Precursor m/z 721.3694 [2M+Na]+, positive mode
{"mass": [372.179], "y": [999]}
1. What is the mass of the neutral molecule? 349.1889
2. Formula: C19H27NO5
3. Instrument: Bruker timsTOF Pro 2
4. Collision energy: 40 eV
5. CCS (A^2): 270.6
